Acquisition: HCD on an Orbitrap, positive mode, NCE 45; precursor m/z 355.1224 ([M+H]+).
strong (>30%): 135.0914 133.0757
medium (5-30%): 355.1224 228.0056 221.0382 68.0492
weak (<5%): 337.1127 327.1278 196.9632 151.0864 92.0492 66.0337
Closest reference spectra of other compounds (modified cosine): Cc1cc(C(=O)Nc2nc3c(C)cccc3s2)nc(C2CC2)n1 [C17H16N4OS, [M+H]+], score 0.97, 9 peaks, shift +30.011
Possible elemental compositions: C9H20FN8O2PS (-0.1 ppm), C18H18N4O2S (+0.2 ppm), C11H23F4N2O2PS (-0.8 ppm), C13H21F3N4S2 (-2.4 ppm), C15H25ClFO4P (-3.3 ppm); 47 CHNOPSFCl formulas within 5 ppm
Suggest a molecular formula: C18H18N4O2S
Determine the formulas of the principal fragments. 337.1127 C18H17N4OS+; 327.1278 C17H19N4OS+; 221.0382 C10H9N2O2S+; 135.0914 C8H11N2+; 133.0757 C8H9N2+
Structure, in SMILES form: CCOc1ccc2nc(NC(=O)c3cc(C)nc(C4CC4)n3)sc2c1
